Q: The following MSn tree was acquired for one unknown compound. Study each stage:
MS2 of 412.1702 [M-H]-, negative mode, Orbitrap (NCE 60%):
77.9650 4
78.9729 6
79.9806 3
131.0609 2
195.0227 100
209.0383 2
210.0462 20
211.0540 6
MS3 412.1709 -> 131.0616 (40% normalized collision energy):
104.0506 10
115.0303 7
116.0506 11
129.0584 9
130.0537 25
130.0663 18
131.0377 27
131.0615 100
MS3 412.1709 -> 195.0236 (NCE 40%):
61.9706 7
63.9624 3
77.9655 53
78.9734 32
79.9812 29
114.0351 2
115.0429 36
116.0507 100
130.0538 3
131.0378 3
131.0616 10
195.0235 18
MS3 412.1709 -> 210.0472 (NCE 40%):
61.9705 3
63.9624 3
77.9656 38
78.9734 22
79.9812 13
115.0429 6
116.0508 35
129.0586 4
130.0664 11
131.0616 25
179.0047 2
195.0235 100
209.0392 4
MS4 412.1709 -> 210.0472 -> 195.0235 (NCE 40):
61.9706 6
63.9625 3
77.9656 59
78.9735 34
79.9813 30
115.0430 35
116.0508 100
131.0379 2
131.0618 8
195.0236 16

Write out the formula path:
C22H26N3O3S- -(C14H19NO)-> C8H7N2O2S-
Which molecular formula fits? C22H27N3O3S. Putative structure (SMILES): Cc1cc(C)c2c(c1)N(CC(=O)N1c3ccc(S(N)(=O)=O)cc3CC1C)CCC2.
